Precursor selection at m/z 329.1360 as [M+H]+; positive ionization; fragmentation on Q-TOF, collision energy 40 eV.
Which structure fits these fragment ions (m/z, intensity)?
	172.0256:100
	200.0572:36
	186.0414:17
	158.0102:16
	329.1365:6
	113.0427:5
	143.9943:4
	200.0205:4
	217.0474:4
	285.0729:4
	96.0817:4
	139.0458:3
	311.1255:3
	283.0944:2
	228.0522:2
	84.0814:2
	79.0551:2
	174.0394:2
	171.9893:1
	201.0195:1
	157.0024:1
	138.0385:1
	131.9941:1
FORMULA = C15H24N2O2S2
SMILES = CCSc1nc(C)c(C(CC)C(=O)NCC(O)C2CC2)s1
